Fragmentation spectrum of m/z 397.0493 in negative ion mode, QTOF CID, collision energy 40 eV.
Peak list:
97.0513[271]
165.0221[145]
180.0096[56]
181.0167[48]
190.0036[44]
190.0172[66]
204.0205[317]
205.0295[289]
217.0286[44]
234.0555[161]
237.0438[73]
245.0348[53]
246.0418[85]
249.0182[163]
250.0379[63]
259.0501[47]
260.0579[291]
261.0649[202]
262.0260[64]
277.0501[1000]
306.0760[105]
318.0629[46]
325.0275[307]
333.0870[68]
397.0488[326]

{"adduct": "[M-H]-", "formula": "C14H15ClN6O4S", "smiles": "CCOC(=O)c1c(Cl)c2ncc(S(=O)(=O)Nc3ncnn3C)cc2n1C"}
